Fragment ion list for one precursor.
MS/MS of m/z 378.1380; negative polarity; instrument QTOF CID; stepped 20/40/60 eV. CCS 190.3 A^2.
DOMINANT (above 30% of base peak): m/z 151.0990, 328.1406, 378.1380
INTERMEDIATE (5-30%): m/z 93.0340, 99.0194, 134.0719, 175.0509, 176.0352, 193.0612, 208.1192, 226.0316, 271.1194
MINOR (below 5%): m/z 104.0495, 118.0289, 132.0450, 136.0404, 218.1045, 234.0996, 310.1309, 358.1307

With [M-H]- as the ion type, we get M = 378.1380 + 1.0073 = 379.1453.
Formula: C17H19F2N5O3, -0.8 ppm, RDBE 10 (one of 93 candidates at 10 ppm).
Fragment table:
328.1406 C16H18N5O3-, loss of CF2
226.0316 C10H6F2NO3-, loss of C7H12N4
176.0352 C9H6NO3-, loss of C8H12F2N4
151.0990 C7H11N4-, loss of C10H7F2NO3
93.0340 C6H5O-, loss of C11H13F2N5O2
Fragment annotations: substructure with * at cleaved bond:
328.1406 *Oc1ccccc1C(=O)NCC(=O)N1CCCCC1c1nc[nH]n1
226.0316 *C(=O)CNC(=O)c1ccccc1OC(F)F
176.0352 *Oc1ccccc1C(=O)NCC(*)=O
151.0990 *N1CCCCC1c1nc[nH]n1
Correct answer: O=C(NCC(=O)N1CCCCC1c1nc[nH]n1)c1ccccc1OC(F)F with formula C17H19F2N5O3
